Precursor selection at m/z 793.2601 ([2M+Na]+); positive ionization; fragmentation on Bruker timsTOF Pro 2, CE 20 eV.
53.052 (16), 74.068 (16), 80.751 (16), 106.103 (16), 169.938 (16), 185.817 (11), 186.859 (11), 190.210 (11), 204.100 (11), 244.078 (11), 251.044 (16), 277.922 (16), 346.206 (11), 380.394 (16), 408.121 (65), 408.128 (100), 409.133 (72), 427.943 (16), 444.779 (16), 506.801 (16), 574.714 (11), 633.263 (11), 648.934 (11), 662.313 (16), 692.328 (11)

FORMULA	C19H20FN5OS
RDBE	12
SMILES	CCc1nc2n(n1)CCCC2NC(=O)c1csc(Cc2cccc(F)c2)n1
